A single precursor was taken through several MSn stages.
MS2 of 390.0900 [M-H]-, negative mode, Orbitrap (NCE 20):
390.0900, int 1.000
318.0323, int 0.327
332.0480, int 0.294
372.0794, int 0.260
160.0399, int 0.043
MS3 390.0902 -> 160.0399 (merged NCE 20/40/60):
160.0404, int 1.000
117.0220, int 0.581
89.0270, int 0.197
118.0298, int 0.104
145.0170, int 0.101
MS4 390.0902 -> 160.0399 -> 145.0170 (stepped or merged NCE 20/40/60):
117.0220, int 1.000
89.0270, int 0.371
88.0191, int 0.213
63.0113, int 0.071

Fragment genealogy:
C20H18ClFNO4- -(C11H12ClFO2)-> C9H6NO2- -(CH3)-> C8H3NO2-
Q: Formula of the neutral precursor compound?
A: C20H19ClFNO4
Q: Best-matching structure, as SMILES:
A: C(=O)(NC1c2cc(C(C)=O)ccc2OC(C)(C)C1O)c1ccc(F)c(Cl)c1
Q: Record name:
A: Tonabersat
